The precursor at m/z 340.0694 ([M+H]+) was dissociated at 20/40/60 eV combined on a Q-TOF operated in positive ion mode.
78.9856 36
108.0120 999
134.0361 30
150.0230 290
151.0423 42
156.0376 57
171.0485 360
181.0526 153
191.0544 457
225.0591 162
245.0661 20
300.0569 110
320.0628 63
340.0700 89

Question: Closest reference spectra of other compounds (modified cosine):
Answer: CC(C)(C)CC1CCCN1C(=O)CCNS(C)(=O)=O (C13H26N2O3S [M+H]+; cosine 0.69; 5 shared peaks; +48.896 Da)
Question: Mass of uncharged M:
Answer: 339.0613
Question: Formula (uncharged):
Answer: C10H12F3N5O3S
Question: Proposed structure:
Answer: Cn1cc(-c2noc(CCNS(C)(=O)=O)n2)c(C(F)(F)F)n1
